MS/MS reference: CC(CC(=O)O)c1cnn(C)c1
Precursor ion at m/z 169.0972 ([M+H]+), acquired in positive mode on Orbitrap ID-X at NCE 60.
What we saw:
109.076(1.00) "C6H9N2+", 42.034(0.50), 83.060(0.39) "C4H7N2+", 68.049(0.37), 45.033(0.29) "C2H5O+", 56.049(0.26), 82.065(0.24), 43.018(0.19) "C2H3O+", 97.076(0.17) "C5H9N2+", 67.041(0.15), 41.038(0.13) "C3H5+", 69.044(0.11) "C3H5N2+", 95.060(0.08) "C5H7N2+"
